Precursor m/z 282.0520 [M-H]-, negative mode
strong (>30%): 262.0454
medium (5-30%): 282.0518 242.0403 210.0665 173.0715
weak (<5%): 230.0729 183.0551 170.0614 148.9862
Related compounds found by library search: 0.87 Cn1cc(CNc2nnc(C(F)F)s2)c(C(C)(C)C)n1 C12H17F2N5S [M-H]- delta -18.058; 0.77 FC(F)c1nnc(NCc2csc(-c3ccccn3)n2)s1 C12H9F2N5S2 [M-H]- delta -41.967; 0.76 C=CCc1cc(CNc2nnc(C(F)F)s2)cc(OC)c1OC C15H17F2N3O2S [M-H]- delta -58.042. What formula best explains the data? C12H11F2N3OS. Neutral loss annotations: FH (hydrogen fluoride) to 262.0454. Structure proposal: s1c(NCc2ccc3c(c2)CCO3)nnc1C(F)F. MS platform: Bruker timsTOF Pro 2. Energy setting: 20 eV. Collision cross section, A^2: 164.8.
